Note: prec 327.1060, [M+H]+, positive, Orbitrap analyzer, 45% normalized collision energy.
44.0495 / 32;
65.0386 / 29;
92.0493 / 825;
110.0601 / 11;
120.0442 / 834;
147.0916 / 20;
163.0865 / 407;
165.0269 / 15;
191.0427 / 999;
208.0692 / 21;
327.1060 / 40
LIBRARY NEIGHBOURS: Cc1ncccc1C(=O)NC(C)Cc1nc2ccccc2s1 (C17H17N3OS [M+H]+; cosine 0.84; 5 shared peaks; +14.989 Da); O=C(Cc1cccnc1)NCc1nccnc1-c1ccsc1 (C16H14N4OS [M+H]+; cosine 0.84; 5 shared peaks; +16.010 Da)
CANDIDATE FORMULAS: C14H13F3N4O2 (-1.0 ppm), C13H17F3O6 (+3.1 ppm), C10H23N4O2PS2 (-3.9 ppm), C11H14F4N4O3 (-4.5 ppm); 33 CHNOPSFCl formulas within 5 ppm
FORMULA: C14H13F3N4O2
SMILES: O=C(Cc1cccnc1)NCCn1nc(C(F)(F)F)ccc1=O
